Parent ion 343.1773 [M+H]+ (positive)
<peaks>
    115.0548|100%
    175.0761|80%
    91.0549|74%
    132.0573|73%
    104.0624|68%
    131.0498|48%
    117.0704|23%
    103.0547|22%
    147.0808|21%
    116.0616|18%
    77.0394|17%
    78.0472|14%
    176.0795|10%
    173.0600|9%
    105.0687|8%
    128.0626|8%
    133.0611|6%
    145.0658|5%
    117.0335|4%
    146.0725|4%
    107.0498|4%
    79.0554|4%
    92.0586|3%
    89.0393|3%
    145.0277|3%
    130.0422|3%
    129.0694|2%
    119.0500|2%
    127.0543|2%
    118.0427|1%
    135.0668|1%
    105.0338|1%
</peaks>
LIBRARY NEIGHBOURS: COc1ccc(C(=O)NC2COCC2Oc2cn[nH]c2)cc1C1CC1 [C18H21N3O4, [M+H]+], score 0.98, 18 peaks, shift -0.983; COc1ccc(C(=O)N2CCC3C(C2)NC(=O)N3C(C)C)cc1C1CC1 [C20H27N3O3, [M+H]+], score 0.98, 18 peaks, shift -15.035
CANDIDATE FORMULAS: C18H22N4O3 (+2.4 ppm), C11H19FN10O2 (+6.9 ppm), C11H27FN6OS2 (+8.3 ppm); 46 CHNOPSFCl formulas within 10 ppm
FORMULA: C18H22N4O3
FRAGMENTS: 175.0761 C11H11O2+; 132.0573 C7H6N3+; 131.0498 C9H7O+; 117.0704 C9H9+; 115.0548 C9H7+; 104.0624 C8H8+; 103.0547 C8H7+; 91.0549 C7H7+
NAME: 5-[(2S,4R)-1-(3-cyclopropyl-4-methoxybenzoyl)-4-methoxypyrrolidin-2-yl]-1H-1,2,4-triazole
SMILES: COc1ccc(C(=O)N2CC(OC)CC2c2ncn[nH]2)cc1C1CC1
INSTRUMENT: Bruker timsTOF Pro 2
COLLISION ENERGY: 60 eV
CCS: 182.8
